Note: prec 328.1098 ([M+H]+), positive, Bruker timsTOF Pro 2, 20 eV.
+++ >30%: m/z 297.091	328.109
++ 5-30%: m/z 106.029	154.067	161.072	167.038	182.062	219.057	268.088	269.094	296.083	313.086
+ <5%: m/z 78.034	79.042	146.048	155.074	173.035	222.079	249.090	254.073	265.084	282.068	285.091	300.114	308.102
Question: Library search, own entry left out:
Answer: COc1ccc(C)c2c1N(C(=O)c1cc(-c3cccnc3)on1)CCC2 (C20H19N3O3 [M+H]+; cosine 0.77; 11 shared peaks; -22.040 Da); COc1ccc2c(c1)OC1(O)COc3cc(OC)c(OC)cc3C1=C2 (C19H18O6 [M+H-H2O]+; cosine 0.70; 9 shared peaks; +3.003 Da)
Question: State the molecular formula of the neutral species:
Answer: C17H14FN3O3
Question: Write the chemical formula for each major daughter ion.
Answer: 313.086 C16H12FN3O3+; 297.091 C16H12FN3O2+; 268.088 C15H11FN3O+; 182.062 C9H9FNO2+; 167.038 C8H6FNO2+
Question: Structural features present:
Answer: amide; methoxy; benzene ring; pyridine; aryl fluoride
Question: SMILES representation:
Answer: c1ccc(-c2cc(C(=O)N(C)c3ccc(F)cc3OC)no2)cn1
Question: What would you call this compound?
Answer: N-(4-fluoro-2-methoxyphenyl)-N-methyl-5-(pyridin-3-yl)-1,2-oxazole-3-carboxamide
